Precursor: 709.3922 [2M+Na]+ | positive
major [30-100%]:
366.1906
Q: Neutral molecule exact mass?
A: 343.2008
Q: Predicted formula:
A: C18H25N5O2
Q: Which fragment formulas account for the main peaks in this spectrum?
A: 366.1906 C18H25N5NaO2+
Q: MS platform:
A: Bruker timsTOF Pro 2
Q: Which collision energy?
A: 40 eV
Q: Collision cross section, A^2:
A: 279.8
